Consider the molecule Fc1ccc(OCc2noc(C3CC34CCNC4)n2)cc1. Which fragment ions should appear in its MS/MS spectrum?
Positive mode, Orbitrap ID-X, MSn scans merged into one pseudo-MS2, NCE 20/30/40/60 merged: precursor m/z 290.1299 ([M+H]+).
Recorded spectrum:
strong, > 30 %: m/z 70.065 [C4H8N+] / 150.035 / 167.061 [C8H8FN2O+]
medium, 5–30 %: m/z 55.018 / 68.049 [C4H6N+] / 75.023 [C6H3+] / 97.045 [C6H6F+] / 98.040 / 113.040 [C6H6FO+] / 119.060 [C7H7N2+] / 122.040 / 123.035 / 124.076 / 140.050 / 221.072 [C11H10FN2O2+] / 290.130 [C15H17FN3O2+]
